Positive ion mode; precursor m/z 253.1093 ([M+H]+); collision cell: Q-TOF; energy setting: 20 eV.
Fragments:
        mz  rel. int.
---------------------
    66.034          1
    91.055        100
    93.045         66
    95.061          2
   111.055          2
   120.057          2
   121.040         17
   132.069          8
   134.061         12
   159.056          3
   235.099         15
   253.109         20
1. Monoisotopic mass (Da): 252.1011
2. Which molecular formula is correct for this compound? C14H12N4O
3. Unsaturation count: 11
4. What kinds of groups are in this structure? benzene ring
5. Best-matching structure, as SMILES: c1(-c2nc(Cc3ccccc3)no2)cnc(C)cn1
6. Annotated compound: 2-(3-benzyl-1,2,4-oxadiazol-5-yl)-5-methylpyrazine
